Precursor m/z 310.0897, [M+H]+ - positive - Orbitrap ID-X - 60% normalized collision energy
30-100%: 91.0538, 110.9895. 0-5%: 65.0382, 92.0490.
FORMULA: C18H15NO2S
SMILES: s1cccc1C(=O)Nc1ccccc1OCc1ccccc1
